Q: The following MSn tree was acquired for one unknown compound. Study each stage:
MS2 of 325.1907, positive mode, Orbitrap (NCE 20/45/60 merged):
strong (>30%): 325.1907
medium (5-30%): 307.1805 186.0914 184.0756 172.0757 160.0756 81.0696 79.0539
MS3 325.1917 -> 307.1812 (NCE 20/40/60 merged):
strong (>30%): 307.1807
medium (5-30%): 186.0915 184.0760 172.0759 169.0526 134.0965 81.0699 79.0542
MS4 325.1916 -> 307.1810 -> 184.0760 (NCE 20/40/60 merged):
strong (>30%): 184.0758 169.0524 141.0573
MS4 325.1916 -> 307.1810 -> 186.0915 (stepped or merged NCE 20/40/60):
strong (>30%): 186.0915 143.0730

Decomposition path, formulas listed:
C20H25N2O2+ -(H2O)-> C20H23N2O+ -(C8H13N)-> C12H10NO+
C20H25N2O2+ -(H2O)-> C20H23N2O+ -(C8H11N)-> C12H12NO+
Precursor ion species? [M+H]+. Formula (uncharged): C20H24N2O2. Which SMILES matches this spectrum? C=CC1CN2CCC1CC2C(O)c1ccnc2ccc(OC)cc12.
